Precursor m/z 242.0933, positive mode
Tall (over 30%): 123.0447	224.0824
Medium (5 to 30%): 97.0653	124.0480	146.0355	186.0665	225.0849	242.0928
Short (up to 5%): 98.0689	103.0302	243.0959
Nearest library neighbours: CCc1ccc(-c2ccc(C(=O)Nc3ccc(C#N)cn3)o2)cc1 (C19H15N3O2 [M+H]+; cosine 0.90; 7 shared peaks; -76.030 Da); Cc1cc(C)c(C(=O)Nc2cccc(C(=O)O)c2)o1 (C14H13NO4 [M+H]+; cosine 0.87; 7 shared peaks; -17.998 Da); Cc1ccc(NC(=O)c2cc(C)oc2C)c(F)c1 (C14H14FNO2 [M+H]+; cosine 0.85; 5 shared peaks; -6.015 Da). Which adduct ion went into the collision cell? [M+H]+. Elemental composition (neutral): C13H11N3O2. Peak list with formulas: 224.0824 C13H10N3O+; 186.0665 C10H8N3O+; 146.0355 C7H4N3O+; 123.0447 C7H7O2+; 97.0653 C6H9O+. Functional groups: amide; nitrile; pyridine; furan. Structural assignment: CCc1ccc(C(=O)Nc2ccc(C#N)cn2)o1. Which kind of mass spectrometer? Bruker timsTOF Pro 2. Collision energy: 20 eV. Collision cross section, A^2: 157.6.
